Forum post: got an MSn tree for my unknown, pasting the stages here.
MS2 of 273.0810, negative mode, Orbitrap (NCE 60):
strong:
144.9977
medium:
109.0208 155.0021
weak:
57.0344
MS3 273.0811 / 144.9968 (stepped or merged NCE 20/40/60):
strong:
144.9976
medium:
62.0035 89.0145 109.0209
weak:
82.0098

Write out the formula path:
C12H15ClFN2O2-, minus C7H12O2 gives C5H3ClFN2-
Question: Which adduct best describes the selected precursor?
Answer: [M-H]-
Question: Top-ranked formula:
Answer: C12H16ClFN2O2
Question: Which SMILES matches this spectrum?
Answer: OC1(CCNc2c(F)cncc2Cl)CCOCC1
